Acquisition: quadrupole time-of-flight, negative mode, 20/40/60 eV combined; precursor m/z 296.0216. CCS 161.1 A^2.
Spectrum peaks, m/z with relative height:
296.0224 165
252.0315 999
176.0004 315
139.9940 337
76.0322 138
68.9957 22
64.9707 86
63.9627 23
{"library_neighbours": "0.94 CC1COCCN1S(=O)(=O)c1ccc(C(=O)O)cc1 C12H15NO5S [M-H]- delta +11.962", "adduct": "[M-H]-", "formula": "C10H10F3NO4S", "fragments": "252.0315 C9H9F3NO2S-, 176.0004 C3H5F3NO2S-, 139.9940 C6H4O2S-, 76.0322 C6H4-, 64.9707 HO2S-", "neutral_losses": "CO2 (carbon dioxide) to 252.0315", "groups": "carboxylic acid; sulfonamide; benzene ring; trifluoromethyl", "name": "4-[methyl(2,2,2-trifluoroethyl)sulfamoyl]benzoic acid", "smiles": "CN(CC(F)(F)F)S(=O)(=O)c1ccc(C(=O)O)cc1"}
